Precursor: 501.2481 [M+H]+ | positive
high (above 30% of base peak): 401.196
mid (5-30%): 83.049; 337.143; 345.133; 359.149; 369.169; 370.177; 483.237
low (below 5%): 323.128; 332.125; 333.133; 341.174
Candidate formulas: C28H36O8 (-0.4 ppm), C23H37ClN4O6 (+1.3 ppm), C29H40O3S2 (-2.1 ppm); 116 CHNOPSFCl formulas within 5 ppm. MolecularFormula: C28H36O8. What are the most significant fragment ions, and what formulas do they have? 483.237 C28H35O7+; 401.196 C23H29O6+; 369.169 C22H25O5+. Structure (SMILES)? CC=C(C)C(=O)Oc1c(OC)c(OC)cc2c1-c1c(cc(OC)c(OC)c1OC)CC(C)(O)C(C)C2. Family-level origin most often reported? Schisandraceae. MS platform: Orbitrap ID-X, MSn scans merged into one pseudo-MS2. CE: NCE 15/20/40/60 merged.
